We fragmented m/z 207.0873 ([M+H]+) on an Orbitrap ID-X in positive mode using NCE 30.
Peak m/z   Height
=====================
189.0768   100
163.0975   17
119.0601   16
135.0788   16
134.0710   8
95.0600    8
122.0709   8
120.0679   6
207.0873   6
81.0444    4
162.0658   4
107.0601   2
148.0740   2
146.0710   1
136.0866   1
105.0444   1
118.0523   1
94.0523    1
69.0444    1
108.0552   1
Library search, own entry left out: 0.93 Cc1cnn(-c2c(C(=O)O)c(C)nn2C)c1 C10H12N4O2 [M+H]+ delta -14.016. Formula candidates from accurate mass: C9H18OS2 (+0.6 ppm), C9H10N4O2 (-1.7 ppm), C8H14O6 (+4.8 ppm). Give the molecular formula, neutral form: C9H10N4O2. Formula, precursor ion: C9H11N4O2+. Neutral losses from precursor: H2O (water) to 189.0768; CO2 (carbon dioxide) to 163.0975. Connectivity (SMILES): c1(-n2cccn2)c(C(=O)O)c(C)nn1C.
